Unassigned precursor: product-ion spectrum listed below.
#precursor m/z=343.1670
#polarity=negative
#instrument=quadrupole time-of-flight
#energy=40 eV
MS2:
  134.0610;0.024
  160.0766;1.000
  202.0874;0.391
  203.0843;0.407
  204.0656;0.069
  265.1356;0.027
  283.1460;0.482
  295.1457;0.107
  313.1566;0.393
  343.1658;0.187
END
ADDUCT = [M-H]-
PRECURSOR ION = C19H23N2O4-
FRAGMENTS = 313.1566 C18H21N2O3-, 283.1460 C17H19N2O2-, 203.0843 C11H11N2O2-, 202.0874 C12H12NO2-, 160.0766 C10H10NO-
FORMULA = C19H24N2O4
RDBE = 9
SMILES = CN1C(=O)CCc2cc(C(=O)NC3CCOC34CCOCC4)ccc21
NAME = N-{1,8-dioxaspiro[4.5]decan-4-yl}-1-methyl-2-oxo-1,2,3,4-tetrahydroquinoline-6-carboxamide
